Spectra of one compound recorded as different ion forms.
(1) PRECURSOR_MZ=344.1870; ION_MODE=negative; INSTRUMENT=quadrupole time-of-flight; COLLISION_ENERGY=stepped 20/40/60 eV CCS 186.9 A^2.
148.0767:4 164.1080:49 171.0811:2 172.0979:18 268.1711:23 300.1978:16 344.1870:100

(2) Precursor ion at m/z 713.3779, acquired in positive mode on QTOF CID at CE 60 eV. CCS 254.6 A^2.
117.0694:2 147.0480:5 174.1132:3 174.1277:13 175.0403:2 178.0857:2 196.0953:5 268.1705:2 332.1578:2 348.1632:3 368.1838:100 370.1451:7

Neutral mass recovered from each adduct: 345.1943 from 344.1870 as [M-H]-, 345.1943 from 713.3779 as [2M+Na]+.
Molecular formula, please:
C20H27NO4
Fragment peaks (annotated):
from the [M-H]- precursor, 300.1978 C19H26NO2-; 268.1711 C18H22NO-; 172.0979 C8H14NO3-; 164.1080 C10H14NO-; 148.0767 C9H10NO-
Structure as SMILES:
COCC1(C(=O)O)CCCN(C(=O)CC2CC(c3ccccc3)C2)C1
State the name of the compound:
3-(methoxymethyl)-1-[2-(3-phenylcyclobutyl)acetyl]piperidine-3-carboxylic acid
